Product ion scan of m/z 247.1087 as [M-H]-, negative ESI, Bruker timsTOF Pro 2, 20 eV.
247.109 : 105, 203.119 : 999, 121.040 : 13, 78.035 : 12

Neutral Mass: 248.1161
Formula: C13H16N2O3
Fragments: 203.119 C12H15N2O-
Neutral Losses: CO2 (carbon dioxide) to 203.119
Smiles: O=C(O)CC1CCCCN1C(=O)c1ccccn1
